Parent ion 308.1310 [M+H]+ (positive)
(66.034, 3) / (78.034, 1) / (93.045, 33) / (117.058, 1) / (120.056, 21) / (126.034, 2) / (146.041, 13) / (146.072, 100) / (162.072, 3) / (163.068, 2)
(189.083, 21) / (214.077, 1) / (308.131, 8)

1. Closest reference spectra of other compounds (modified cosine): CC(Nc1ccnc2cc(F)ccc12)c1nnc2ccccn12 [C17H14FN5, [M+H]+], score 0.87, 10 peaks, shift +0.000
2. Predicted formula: C17H14FN5
3. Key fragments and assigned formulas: 189.083 C11H10FN2+; 146.072 C8H8N3+; 120.056 C6H6N3+
4. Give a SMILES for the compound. CC(Nc1ccc2ccc(F)cc2n1)c1nnc2ccccn12
5. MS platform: Bruker timsTOF Pro 2
6. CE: 20/40/60 eV combined
7. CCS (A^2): 169.4
